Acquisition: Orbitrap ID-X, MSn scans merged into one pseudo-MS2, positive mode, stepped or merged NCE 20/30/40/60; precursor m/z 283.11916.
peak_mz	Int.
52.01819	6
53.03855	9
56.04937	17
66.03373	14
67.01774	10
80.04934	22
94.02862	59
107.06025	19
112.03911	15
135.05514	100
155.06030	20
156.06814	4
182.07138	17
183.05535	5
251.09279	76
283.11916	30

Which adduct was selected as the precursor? [M+H]+
Neutral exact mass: 282.1117
What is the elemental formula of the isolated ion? C15H15N4O2+
Label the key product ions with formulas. 251.09279 C14H11N4O+, 135.05514 C7H7N2O+, 107.06025 C6H7N2+
How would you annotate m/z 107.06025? C6H7N2+
Neutral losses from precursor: CH4O (methanol) to 251.09279
What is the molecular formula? C15H14N4O2
How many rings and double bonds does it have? 11
Key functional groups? methoxy, benzene ring, pyrimidine
Suggested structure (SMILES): COc1ccccc1-c1noc(-c2cnc(C)nc2C)n1
